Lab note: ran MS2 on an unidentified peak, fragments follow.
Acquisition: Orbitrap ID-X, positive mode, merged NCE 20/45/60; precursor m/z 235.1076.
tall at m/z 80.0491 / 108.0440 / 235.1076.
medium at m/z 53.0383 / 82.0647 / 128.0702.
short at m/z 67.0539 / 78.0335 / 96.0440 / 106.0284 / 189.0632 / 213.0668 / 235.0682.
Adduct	[M+H]+
Precursor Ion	C12H15N2O3+
Formula	C12H14N2O3
Rdbe	7
Smiles	O=C(O)C1CCN(C(=O)c2cccnc2)CC1
